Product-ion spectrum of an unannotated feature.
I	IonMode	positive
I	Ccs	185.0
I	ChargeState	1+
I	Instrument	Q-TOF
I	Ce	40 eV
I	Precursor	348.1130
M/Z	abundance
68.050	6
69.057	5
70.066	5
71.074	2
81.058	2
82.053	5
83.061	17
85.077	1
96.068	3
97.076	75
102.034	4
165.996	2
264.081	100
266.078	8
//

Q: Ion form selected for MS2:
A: [M+H]+
Q: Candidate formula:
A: C15H17N5O3S
Q: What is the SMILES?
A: Cc1nc(CN2CCN(S(=O)(=O)c3ccc(C#N)cc3)CC2)no1
Q: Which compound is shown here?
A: 4-({4-[(5-methyl-1,2,4-oxadiazol-3-yl)methyl]piperazin-1-yl}sulfonyl)benzonitrile
